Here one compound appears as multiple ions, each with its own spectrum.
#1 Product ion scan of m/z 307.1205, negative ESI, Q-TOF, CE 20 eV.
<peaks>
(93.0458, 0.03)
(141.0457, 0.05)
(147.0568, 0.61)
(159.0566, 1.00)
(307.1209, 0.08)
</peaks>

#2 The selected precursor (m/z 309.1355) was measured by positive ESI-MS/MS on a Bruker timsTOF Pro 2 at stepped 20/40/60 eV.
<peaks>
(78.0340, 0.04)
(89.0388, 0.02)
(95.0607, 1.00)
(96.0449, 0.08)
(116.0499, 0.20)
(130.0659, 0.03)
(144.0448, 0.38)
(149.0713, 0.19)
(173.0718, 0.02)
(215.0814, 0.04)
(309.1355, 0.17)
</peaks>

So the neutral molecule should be 308.1278 from 307.1205 as [M-H]-; 308.1282 from 309.1355 as [M+H]+.
- Write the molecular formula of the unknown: C17H16N4O2
- Formula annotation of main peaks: from the [M-H]- precursor, 159.0566 C9H7N2O-; 147.0568 C8H7N2O-; 141.0457 C9H5N2-
- Proposed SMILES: O=C(CCNC(=O)c1cccc2cc[nH]c12)Nc1ccncc1
